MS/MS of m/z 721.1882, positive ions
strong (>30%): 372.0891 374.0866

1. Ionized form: [2M+Na]+
2. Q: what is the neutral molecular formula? C17H17ClFN3O2
3. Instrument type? Bruker timsTOF Pro 2
4. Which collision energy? stepped 20/40/60 eV
5. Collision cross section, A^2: 243.6
